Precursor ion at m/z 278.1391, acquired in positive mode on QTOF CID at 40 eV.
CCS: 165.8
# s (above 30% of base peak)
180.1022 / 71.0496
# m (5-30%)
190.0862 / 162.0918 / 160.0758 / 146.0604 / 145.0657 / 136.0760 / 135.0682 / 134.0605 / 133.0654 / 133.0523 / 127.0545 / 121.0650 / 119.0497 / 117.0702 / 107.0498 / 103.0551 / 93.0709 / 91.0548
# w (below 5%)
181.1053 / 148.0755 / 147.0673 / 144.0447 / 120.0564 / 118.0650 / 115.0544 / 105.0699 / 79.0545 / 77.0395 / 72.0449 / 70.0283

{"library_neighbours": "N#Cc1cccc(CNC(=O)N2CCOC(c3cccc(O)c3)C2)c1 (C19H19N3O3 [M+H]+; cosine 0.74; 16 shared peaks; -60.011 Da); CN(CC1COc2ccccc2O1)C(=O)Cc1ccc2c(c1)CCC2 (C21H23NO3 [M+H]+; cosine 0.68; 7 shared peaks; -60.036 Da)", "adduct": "[M+H]+", "neutral_mass": "277.1314", "formula": "C15H19NO4", "precursor_ion": "C15H20NO4+", "fragments": "180.1022 C10H14NO2+; 135.0682 C8H9NO+; 71.0496 C4H7O+", "smiles": "Oc1cccc(C2CN(C(=O)C3CCCO3)CCO2)c1"}
